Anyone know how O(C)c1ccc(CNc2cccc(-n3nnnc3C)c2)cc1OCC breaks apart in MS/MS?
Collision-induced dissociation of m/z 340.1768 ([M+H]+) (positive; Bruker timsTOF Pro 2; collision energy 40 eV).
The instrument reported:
137.0607 100 C8H9O2+
165.0922 48 C10H13O2+
122.0373 21
160.0882 12
94.0424 9
168.1391 7
132.0690 7
109.0653 4 C7H9O+
140.1442 4
126.0920 2 C7H12NO+
Collision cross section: 181.4
